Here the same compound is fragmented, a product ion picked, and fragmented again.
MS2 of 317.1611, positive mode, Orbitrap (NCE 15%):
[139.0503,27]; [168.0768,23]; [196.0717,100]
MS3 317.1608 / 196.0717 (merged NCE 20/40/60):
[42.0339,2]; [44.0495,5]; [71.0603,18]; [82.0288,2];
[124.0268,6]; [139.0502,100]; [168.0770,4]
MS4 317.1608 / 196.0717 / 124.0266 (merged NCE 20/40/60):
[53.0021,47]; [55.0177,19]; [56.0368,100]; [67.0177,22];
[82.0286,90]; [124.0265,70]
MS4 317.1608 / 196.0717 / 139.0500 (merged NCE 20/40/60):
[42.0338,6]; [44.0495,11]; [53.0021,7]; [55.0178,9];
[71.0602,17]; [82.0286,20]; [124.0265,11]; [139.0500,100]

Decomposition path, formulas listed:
C16H21N4O3+, minus C8H11N gives C8H10N3O3+, minus C3H6NO gives C5H4N2O2+
C16H21N4O3+, minus C8H11N gives C8H10N3O3+, minus C2H3NO gives C6H7N2O2+
Which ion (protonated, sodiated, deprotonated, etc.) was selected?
[M+H]+
Molecular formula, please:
C16H20N4O3
SMILES:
COc1nn(C)cc1C(=O)NCC(=O)Nc1cccc(C)c1C
